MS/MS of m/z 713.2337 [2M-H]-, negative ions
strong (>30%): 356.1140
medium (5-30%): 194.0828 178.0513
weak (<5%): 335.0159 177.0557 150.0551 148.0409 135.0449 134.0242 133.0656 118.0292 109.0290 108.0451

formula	C19H19NO6
fragments	356.1140 C19H18NO6-, 194.0828 C10H12NO3-, 178.0513 C9H8NO3-
groups	carboxylic acid; amide; methoxy; benzene ring
smiles	COc1cccc(C(CC(=O)O)NC(=O)C2COc3ccccc3O2)c1
name	3-[(2,3-dihydro-1,4-benzodioxin-2-yl)formamido]-3-(3-methoxyphenyl)propanoic acid
instrument	Bruker timsTOF Pro 2
collision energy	stepped 20/40/60 eV
ccs	258.8
